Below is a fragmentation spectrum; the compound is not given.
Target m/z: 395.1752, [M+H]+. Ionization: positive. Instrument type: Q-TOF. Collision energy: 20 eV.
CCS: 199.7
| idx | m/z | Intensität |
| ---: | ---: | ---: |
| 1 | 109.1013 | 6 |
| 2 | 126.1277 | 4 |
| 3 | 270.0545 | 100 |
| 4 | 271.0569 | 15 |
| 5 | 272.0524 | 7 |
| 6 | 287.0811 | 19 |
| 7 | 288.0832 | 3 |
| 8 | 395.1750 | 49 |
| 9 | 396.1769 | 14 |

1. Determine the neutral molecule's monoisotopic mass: 394.1675
2. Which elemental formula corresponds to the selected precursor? C18H27N4O4S+
3. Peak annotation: 287.0811 C10H15N4O4S+, 270.0545 C10H12N3O4S+, 109.1013 C8H13+
4. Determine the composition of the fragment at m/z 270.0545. C10H12N3O4S+
5. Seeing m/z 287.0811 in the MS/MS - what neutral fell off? C8H12
6. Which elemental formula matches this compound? C18H26N4O4S
7. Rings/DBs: 8
8. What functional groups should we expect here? amide; sulfonamide; pyrimidine
9. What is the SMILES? CS(=O)(=O)N1CCc2c(ncn(CC(=O)NCCC3=CCCCC3)c2=O)C1
